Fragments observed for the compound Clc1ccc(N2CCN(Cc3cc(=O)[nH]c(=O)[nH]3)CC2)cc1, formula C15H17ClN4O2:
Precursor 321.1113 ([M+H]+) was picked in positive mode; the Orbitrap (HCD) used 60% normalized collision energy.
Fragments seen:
peaks = {70.065: 0.23, 91.054: 0.05, 119.073: 0.08, 138.011: 0.09, 151.050: 0.05, 154.042: 1.00, 166.042: 0.15, 194.061: 0.15}
